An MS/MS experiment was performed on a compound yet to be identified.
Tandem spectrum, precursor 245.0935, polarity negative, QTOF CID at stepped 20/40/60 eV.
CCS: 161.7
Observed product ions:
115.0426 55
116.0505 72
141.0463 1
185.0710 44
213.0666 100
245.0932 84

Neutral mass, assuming [M-H]-: 245.0935 + 1.0073 = 246.1008 Da.
Mass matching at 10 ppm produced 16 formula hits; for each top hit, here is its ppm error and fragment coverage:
C13H14N2O3 +1.4 ppm, 100%
C7H15N6O2P +5.6 ppm, 100%
C11H11FN6 -8.7 ppm, 63%
Fragment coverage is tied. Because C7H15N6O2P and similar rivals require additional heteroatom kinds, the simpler C13H14N2O3 is chosen (+1.4 ppm; RDBE 8).
Main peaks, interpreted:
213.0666 C12H9N2O2-, loss of methanol (CH4O)
185.0710 C11H9N2O-, loss of C2H4O2
116.0505 C8H6N-, loss of C5H7NO3
115.0426 C8H5N-, loss of C5H8NO3
Assign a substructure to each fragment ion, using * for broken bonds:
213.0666 *C(=O)C(C)NC(=O)c1ccc2[nH]ccc2c1
185.0710 *C(C)NC(=O)c1ccc2[nH]ccc2c1
116.0505 *c1ccc2[nH]ccc2c1
115.0426 *c1ccc2[nH]ccc2c1
Best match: methyl (2R)-2-[(1H-indol-5-yl)formamido]propanoate (C13H14N2O3), SMILES COC(=O)C(C)NC(=O)c1ccc2[nH]ccc2c1
Record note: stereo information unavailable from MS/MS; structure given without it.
